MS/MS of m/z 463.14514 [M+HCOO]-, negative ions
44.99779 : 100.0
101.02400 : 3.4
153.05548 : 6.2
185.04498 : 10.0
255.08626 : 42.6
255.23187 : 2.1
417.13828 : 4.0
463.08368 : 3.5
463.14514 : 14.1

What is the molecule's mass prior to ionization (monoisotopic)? 418.1475. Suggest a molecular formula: C18H26O11. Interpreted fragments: 417.13828 C18H25O11-, 255.08626 C12H15O6-, 185.04498 C8H9O5-, 153.05548 C8H9O3-, 101.02400 C4H5O3-, 44.99779 CHO2-. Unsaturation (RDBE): 6. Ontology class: Prenol lipids / Terpene glycosides. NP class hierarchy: Terpenoids > Monoterpenoids > Secoiridoid monoterpenoids. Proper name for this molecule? oleoside dimethyl ester. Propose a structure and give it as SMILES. CC=C1C(OC2OC(CO)C(O)C(O)C2O)OC=C(C(=O)OC)C1CC(=O)OC. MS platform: Orbitrap ID-X. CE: 15% (normalized).
